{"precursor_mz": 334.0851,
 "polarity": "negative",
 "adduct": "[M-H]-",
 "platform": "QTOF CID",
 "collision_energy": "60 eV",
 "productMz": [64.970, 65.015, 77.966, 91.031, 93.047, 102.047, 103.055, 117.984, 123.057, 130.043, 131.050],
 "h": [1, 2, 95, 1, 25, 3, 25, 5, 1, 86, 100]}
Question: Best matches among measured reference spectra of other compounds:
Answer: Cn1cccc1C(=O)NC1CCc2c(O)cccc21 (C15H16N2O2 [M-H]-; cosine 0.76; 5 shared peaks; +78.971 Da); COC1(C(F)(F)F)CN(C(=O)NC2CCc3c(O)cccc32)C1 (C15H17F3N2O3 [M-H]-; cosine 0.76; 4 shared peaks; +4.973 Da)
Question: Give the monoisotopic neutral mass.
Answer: 335.0940
Question: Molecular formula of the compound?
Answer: C15H17N3O4S
Question: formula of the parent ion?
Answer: C15H16N3O4S-
Question: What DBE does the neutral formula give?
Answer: 9
Question: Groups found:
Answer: phenol; sulfonamide; benzene ring; pyrazole
Question: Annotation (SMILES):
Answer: O=S(=O)(NC1CCc2c(O)cccc21)c1cnn2c1OCCC2
Question: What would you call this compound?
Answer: N-(4-hydroxy-2,3-dihydro-1H-inden-1-yl)-5H,6H,7H-pyrazolo[3,2-b][1,3]oxazine-3-sulfonamide
